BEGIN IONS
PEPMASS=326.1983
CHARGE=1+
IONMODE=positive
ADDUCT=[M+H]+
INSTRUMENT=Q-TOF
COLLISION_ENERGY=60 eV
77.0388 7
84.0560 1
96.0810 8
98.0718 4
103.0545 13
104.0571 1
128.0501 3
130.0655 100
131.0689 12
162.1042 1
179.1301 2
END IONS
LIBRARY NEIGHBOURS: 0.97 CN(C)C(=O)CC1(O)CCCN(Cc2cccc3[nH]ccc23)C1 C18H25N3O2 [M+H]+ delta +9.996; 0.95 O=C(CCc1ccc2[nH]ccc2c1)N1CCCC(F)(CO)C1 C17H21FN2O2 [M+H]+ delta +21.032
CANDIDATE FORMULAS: C15H24FN5O2 (-1.2 ppm), C10H25ClFN9 (+1.5 ppm), C18H23N5O (+2.3 ppm), C14H28FNO6 (+2.9 ppm), C14H29ClFN3O2 (-6.8 ppm); 21 CHNOPSFCl formulas within 10 ppm
FORMULA: C18H23N5O
FRAGMENTS: 130.0655 C9H8N+, 98.0718 C4H8N3+, 96.0810 C6H10N+, 77.0388 C6H5+
DIAGNOSTIC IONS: 77.0388 = phenyl
SMILES: Cn1cnnc1CC1(O)CCCN(Cc2cccc3[nH]ccc23)C1
